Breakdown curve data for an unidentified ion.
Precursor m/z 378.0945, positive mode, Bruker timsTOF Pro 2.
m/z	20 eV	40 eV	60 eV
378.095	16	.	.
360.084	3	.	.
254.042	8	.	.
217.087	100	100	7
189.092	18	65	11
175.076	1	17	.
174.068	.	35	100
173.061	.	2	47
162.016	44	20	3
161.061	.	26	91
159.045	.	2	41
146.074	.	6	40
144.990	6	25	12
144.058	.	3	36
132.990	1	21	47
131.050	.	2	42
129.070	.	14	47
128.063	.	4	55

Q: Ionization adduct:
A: [M+H]+
Q: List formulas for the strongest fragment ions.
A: 217.087 C13H13O3+; 189.092 C12H13O2+; 175.076 C11H11O2+; 173.061 C11H9O2+; 162.016 C4H8N3S2+; 161.061 C10H9O2+; 159.045 C10H7O2+; 144.990 C4H5N2S2+
Q: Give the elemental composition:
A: C17H19N3O3S2
Q: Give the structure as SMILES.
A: n1nc(SC)sc1CNC(=O)C1CC12CCOc1ccc(OC)cc12
